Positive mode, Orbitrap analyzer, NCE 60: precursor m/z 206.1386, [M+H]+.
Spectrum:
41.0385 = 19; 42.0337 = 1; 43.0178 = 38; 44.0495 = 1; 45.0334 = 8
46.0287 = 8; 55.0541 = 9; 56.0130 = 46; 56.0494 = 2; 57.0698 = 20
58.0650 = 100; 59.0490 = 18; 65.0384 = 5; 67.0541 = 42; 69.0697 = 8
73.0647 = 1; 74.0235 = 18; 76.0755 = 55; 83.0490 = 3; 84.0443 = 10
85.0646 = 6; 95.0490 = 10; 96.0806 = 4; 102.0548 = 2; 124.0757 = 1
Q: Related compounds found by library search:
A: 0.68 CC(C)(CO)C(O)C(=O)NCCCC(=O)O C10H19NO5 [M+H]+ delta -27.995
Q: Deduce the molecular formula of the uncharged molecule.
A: C9H19NO4
Q: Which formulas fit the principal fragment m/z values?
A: 76.0755 C3H10NO+, 67.0541 C5H7+, 58.0650 C3H8N+, 56.0130 C2H2NO+, 43.0178 C2H3O+
Q: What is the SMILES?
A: CC(C)(CO)C(O)C(=O)NCCCO
